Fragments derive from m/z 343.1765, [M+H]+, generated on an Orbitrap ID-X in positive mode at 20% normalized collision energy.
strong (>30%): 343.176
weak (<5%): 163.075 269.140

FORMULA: C18H22N4O3
PRECURSOR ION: C18H23N4O3+
SMILES: CCOCC(=O)N1CCN(c2cc(=O)[nH]nc2-c2ccccc2)CC1
